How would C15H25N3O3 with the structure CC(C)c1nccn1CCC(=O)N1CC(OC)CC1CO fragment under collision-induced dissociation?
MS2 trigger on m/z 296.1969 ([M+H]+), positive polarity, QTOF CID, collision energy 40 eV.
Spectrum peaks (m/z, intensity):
186.1135 <1.00> <C9H16NO3+>; 100.0404 <0.40> <C4H6NO2+>; 98.0614 <0.14> <C5H8NO+>; 114.0559 <0.11> <C5H8NO2+>; 82.0301 <0.10> <C4H4NO+>; 83.0504 <0.10> <C5H7O+>; 128.0712 <0.09> <C6H10NO2+>; 82.0665 <0.08> <C5H8N+>
CCS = 170.2
